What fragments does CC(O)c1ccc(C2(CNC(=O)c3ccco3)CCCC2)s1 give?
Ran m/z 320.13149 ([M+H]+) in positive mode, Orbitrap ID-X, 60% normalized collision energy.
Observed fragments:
* 55.01800 (93)
* 65.03873 (134) C5H5+
* 67.05437 (140) C5H7+
* 69.07004 (131) C5H9+
* 79.05437 (64) C6H7+
* 82.06537 (91) C5H8N+
* 92.01674 (151)
* 93.03376 (1000)
* 105.07019 (221)
* 110.06039 (259) C6H8NO+
* 115.05530 (84)
* 161.06047 (122) C10H9O2+
